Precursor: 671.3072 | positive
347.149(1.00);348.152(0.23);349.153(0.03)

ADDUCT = [2M+Na]+
FORMULA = C18H20N4O2
FRAGMENTS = 347.149 C18H20N4NaO2+
INSTRUMENT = Bruker timsTOF Pro 2
COLLISION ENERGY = 40 eV
CCS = 248.1
